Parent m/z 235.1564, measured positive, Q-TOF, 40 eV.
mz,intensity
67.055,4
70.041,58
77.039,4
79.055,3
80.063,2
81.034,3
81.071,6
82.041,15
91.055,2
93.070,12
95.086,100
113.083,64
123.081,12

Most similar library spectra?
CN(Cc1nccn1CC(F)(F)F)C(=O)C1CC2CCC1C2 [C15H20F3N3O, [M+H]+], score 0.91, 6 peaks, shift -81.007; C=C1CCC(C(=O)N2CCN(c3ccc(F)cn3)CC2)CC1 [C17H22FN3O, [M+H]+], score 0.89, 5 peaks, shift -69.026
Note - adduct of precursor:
[M+H-H2O]+
Which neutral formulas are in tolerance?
C9H21FN4O3 (-0.3 ppm), C11H25ClN2O2 (-3.0 ppm), C12H20N4O2 (+4.2 ppm), C7H21ClN8 (+7.6 ppm); 7 CHNOPSFCl formulas within 10 ppm
Best-fit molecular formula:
C12H20N4O2
Which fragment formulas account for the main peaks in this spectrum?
113.083 C4H9N4+, 95.086 C7H11+, 93.070 C7H9+, 82.041 C3H4N3+, 70.041 C2H4N3+
Putative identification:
2-(1-hydroxycyclohexyl)-N-methyl-N-[(4H-1,2,4-triazol-3-yl)methyl]acetamide
SMILES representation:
CN(Cc1nnc[nH]1)C(=O)CC1(O)CCCCC1
